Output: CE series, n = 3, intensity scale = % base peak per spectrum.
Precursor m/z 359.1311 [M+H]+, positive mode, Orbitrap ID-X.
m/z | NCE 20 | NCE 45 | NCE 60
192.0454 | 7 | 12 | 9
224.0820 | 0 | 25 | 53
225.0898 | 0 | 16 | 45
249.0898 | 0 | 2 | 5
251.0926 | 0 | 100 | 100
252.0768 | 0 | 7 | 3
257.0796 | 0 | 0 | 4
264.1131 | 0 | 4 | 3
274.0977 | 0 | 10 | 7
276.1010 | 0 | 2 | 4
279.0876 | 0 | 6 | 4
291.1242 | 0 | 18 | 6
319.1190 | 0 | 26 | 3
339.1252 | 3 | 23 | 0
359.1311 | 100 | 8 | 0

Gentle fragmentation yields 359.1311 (C18H17F2N4O2+) as the main ion, while stronger fragmentation makes 251.0926 (C14H11N4O+) the main ion.
FRAGMENTS	339.1252 C18H16FN4O2+, 319.1190 C18H15N4O2+, 291.1242 C17H15N4O+, 251.0926 C14H11N4O+, 224.0820 C13H10N3O+
FORMULA	C18H16F2N4O2
SMILES	Cn1c(=O)[nH]c2ncc(-c3cccc(C(=O)NC4(C(F)F)CC4)c3)cc21
